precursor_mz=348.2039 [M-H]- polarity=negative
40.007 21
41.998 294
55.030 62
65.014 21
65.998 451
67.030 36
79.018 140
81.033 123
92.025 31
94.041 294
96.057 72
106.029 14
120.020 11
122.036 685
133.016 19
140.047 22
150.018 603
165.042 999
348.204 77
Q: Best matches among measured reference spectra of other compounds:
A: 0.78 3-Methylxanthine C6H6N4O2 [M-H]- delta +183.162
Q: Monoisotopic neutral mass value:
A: 349.2114
Q: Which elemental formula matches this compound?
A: C17H27N5O3
Q: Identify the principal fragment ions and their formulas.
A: 165.042 C6H5N4O2-; 150.018 C5H2N4O2-; 41.998 CNO-
Q: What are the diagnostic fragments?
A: 41.998 = cyanate
Q: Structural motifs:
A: amide; imidazole; pyrimidine
Q: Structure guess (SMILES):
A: CC(C)CN(CC(C)C)C(=O)CCn1c(=O)c2[nH]cnc2n(C)c1=O
Q: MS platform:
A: Orbitrap ID-X, MSn scans merged into one pseudo-MS2
Q: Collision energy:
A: NCE 20/40/45/60 merged
